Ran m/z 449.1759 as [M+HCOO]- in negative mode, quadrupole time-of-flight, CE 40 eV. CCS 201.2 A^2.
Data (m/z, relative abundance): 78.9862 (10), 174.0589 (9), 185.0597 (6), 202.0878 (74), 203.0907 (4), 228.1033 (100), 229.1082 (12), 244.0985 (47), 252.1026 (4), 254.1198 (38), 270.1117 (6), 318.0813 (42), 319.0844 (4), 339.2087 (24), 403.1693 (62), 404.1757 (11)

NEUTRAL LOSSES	CH2O2 (formic acid from the adduct) to 403.1693
FORMULA	C21H28N2O4S
GROUPS	amide; tertiary amine; benzene ring; piperidine; furan
SMILES	Cc1ccc2c(CC(=O)NC3CS(=O)(=O)CC3N3CCCCC3)coc2c1C
